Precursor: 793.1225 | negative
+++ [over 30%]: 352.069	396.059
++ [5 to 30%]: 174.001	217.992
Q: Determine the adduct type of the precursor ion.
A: [2M-H]-
Q: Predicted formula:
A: C17H19NO6S2
Q: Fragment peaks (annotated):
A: 352.069 C16H18NO4S2-; 217.992 C10H4NO3S-; 174.001 C9H4NOS-
Q: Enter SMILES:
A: CC(C(=O)Nc1ccc2sc(C(=O)O)cc2c1)S(=O)(=O)C1CCOCC1
Q: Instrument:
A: Bruker timsTOF Pro 2
Q: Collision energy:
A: 40 eV
Q: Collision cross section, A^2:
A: 277.9
